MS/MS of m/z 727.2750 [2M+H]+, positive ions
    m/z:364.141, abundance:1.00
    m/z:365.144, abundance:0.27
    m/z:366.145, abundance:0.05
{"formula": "C19H17N5O3", "fragments": "364.141 C19H18N5O3+", "instrument": "Bruker timsTOF Pro 2", "collision_energy": "stepped 20/40/60 eV", "ccs": "256.6"}
